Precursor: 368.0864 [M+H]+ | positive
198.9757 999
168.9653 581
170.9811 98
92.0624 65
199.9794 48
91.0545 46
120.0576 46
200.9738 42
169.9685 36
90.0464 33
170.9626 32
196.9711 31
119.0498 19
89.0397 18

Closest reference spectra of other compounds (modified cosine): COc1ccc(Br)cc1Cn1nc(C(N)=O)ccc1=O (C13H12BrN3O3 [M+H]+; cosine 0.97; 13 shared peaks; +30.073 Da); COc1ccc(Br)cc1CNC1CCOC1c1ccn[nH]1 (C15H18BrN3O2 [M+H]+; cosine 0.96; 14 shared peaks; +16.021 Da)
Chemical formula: C17H22BrNO3
Determine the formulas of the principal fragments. 198.9757 C8H8BrO+; 170.9811 C7H8Br+; 168.9653 C7H6Br+; 92.0624 C7H8+; 91.0545 C7H7+
Count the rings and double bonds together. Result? 7
Any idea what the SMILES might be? COc1ccc(Br)cc1CN1C(C(=O)O)CC2CCCCC21
Molecule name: 1-[(5-bromo-2-methoxyphenyl)methyl]-octahydro-1H-indole-2-carboxylic acid
Instrument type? Bruker timsTOF Pro 2
Which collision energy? 40 eV
Collision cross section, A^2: 172.9
